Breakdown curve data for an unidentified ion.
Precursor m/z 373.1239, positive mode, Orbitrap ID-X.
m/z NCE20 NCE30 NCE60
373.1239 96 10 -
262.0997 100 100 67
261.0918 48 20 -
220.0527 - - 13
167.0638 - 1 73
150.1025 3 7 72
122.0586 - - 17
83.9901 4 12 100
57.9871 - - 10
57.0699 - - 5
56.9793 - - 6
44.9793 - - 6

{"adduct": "[M+H]+", "fragments": "261.0918 C11H13N6S+", "formula": "C17H17FN6OS", "smiles": "c1cc(F)ccc1OCc1nnc2sc(-c3cc(CC(C)C)[nH]n3)nn12"}
